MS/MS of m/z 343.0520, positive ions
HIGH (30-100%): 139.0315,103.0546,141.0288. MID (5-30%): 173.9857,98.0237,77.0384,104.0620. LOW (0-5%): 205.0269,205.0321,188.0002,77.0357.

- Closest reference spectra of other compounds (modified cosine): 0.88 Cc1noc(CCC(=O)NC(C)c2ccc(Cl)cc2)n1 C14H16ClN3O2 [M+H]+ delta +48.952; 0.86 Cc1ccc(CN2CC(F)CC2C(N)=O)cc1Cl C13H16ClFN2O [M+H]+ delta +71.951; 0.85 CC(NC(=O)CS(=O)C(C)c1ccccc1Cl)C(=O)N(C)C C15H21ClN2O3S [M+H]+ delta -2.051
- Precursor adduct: [M+H]+
- Which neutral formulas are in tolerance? C8H18F3N2O3PS2 (-0.4 ppm), C14H15ClN2O4S (+1.8 ppm), C13H17Cl2FO5 (+3.0 ppm), C8H13F2N6O3PS (-8.3 ppm); 132 CHNOPSFCl formulas within 10 ppm
- Provide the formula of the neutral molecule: C14H15ClN2O4S
- Which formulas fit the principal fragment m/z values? 173.9857 C5H4NO4S+; 139.0315 C8H8Cl+; 103.0546 C8H7+
- What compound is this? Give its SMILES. CNS(=O)(=O)c1ccc(C(=O)NC(C)c2ccc(Cl)cc2)o1
- Instrument: Bruker timsTOF Pro 2
- Energy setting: 40 eV
- CCS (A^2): 181.8
